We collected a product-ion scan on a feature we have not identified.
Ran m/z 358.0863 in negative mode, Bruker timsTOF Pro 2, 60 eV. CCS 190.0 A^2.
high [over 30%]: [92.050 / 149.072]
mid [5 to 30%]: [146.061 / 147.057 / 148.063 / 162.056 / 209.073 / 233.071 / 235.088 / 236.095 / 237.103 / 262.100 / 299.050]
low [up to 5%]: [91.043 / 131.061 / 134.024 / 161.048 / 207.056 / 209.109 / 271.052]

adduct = [M-H]-
formula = C17H17N3O4S
smiles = CNC(=O)c1ccc(NS(=O)(=O)c2ccc3c(c2)CCC(=O)N3)cc1
